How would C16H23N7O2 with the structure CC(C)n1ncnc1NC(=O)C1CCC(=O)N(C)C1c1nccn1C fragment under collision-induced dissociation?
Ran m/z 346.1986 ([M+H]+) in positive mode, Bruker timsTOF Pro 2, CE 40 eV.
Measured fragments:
83.0613=4; 95.0610=3; 96.0684=3; 109.0403=4; 110.0606=3; 111.0306=22; 121.0766=34; 124.0876=14;
133.0766=4; 135.0923=16; 138.0554=81; 153.0775=5; 161.0715=7; 163.0871=74; 178.0984=5; 189.0666=17;
192.1152=2; 220.1087=100
Collision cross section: 182.2
